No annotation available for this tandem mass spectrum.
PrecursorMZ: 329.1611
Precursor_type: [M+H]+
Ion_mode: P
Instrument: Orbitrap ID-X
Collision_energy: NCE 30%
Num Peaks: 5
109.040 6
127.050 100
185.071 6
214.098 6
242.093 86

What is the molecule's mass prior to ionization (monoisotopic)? 328.1535. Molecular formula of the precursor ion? C17H21N4O3+. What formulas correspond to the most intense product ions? 242.093 C13H12N3O2+; 214.098 C12H12N3O+; 185.071 C11H9N2O+. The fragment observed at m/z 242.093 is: C13H12N3O2+. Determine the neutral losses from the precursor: C4H9NO (morpholine) to 242.093. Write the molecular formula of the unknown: C17H20N4O3. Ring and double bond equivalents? 10. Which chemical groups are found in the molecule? amide; benzene ring; morpholine; imidazole. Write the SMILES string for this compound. Cc1ccc(NC(=O)c2cn(C)cn2)cc1C(=O)N1CCOCC1.
